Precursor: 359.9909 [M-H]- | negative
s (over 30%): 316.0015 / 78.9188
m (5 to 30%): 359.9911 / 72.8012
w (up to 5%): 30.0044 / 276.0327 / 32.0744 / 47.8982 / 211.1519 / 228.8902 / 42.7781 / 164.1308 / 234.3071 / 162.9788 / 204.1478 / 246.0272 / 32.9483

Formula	C13H16BrNO4S
Fragments	316.0015 C12H15BrNO2S-, 78.9188 Br-
Smiles	CC1CCC(C(=O)O)CN1S(=O)(=O)c1ccccc1Br
Instrument	Bruker timsTOF Pro 2
Collision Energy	20 eV
Ccs	175.9
